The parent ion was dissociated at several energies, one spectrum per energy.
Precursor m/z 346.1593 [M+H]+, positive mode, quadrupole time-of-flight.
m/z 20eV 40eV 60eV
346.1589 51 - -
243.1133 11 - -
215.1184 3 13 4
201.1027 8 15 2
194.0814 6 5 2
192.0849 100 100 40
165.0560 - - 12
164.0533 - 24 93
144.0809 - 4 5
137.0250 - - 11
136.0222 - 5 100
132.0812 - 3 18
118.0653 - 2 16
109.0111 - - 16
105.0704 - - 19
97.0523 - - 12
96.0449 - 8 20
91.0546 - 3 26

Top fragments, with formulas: 243.1133 C14H15N2O2+, 215.1184 C13H15N2O+, 201.1027 C12H13N2O+, 192.0849 C11H14NS+, 164.0533 C9H10NS+, 132.0812 C9H10N+, 118.0653 C8H8N+, 97.0523 C5H7NO+. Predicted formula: C18H23N3O2S. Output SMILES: Cc1cc(CN(C)C(=O)C(c2ccccc2)N2CCSCC2)no1.
